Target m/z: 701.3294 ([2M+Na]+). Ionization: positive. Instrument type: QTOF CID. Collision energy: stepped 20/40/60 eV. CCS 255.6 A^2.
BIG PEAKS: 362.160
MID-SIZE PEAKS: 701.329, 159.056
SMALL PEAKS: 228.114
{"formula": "C18H21N5O2", "smiles": "Cc1nc(C(=O)N2CCCC2c2noc(C(C)C)n2)c2ccccn12"}
